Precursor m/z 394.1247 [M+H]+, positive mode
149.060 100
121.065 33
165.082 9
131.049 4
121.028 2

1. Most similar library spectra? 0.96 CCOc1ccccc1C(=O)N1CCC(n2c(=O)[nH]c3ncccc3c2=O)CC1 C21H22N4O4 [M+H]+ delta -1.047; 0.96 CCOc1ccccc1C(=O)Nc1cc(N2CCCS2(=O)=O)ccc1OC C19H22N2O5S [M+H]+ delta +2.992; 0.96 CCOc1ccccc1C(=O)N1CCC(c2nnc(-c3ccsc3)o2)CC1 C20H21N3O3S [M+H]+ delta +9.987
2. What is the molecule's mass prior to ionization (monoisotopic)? 393.1159
3. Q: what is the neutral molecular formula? C18H20FN3O4S
4. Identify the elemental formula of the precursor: C18H21FN3O4S+
5. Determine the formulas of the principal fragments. 165.082 C9H10FN2+; 149.060 C9H9O2+; 131.049 C9H7O+; 121.065 C8H9O+
6. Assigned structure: CCOc1ccccc1C(=O)NCCN1c2cc(F)ccc2N(C)S1(=O)=O
7. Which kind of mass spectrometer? Orbitrap ID-X
8. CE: NCE 30%
